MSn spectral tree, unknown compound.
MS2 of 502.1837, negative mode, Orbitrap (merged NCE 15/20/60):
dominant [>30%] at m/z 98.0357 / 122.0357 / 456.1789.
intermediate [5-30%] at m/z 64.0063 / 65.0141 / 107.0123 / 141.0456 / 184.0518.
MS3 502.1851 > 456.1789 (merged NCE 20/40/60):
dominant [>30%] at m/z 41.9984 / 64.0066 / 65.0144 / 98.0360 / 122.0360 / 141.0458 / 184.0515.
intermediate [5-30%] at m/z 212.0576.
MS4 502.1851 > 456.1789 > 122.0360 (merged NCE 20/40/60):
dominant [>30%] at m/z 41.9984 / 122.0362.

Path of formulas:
C25H24N7O5- -(CH2O2)-> C24H22N7O3-
{"adduct": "[M+HCOO]-", "formula": "C24H23N7O3", "smiles": "c1ccccc1-n1nnc2c(=O)n(CC(=O)NCc3ccccc3CN3CCCC3=O)cnc21"}
